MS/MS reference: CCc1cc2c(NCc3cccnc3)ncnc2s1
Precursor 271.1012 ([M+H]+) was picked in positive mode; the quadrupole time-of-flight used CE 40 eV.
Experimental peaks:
above 30% of base peak: [92.0498]
5-30%: [271.1016 / 137.0170 / 119.0608 / 65.0387]
below 5%: [179.0512 / 164.0281 / 152.0399]
CCS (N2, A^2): 166.1
